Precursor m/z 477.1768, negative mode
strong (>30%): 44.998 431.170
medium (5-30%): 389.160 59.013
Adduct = [M+HCOO]-
Candidate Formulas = C23H28O8 (+0.4 ppm), C13H25F4N8O2P (+2.7 ppm), C15H31F2N4O4PS (+3.3 ppm); 88 CHNOPSFCl formulas within 5 ppm
Formula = C23H28O8
Fragments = 431.170 C23H27O8-; 389.160 C21H25O7-; 59.013 C2H3O2-; 44.998 CHO2-
Neutral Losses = CH2O2 (formic acid from the adduct) to 431.170
Diagnostic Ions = 59.013 = acetate or sugar cross-ring ion
Np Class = Terpenoids / Diterpenoids
Smiles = COC(=O)C1CC(OC(C)=O)C(=O)C2C1(C)CCC1C(=O)OC(c3ccoc3)CC12C
Name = Salvinorin A
Reported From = Salvia divinorum
Instrument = Orbitrap ID-X
Collision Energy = 20% (normalized)
